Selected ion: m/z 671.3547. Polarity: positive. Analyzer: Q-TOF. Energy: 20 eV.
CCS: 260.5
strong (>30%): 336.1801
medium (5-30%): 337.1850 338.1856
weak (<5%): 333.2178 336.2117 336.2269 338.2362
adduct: [2M+H]+
neutral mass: 335.1733
formula: C18H25NO5
